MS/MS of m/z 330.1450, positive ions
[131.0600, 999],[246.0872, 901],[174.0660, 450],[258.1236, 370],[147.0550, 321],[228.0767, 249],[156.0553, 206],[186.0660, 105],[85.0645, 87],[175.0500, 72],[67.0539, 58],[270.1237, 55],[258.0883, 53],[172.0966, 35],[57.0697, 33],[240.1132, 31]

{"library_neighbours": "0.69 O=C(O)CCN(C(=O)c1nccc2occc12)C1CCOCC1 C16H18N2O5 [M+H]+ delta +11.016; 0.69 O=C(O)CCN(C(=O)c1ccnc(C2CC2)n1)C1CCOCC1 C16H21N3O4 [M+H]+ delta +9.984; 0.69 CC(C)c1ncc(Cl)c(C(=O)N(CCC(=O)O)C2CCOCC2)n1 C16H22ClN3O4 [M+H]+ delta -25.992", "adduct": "[M+H]+", "formula": "C17H19N3O4", "diagnostic_ions": "57.0697 = butyl cation", "smiles": "O=C(O)CCN(C(=O)c1nccc2cccnc12)C1CCOCC1", "instrument": "Orbitrap ID-X", "collision_energy": "NCE 30"}
